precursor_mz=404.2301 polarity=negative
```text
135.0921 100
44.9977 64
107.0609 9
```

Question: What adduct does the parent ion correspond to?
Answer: [M+HCOO]-
Question: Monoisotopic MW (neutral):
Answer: 359.2321
Question: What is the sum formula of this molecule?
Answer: C19H29N5O2
Question: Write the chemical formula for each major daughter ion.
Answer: 135.0921 C8H11N2-; 107.0609 C6H7N2-
Question: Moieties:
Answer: amide; urea; piperidine; pyrrolidine; pyrazole
Question: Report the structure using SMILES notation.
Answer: O=C(Cc1n[nH]c2c1CCCC2)NC1CCCN(C(=O)N2CCCC2)C1
Question: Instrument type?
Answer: Orbitrap ID-X
Question: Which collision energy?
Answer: 60% (normalized)
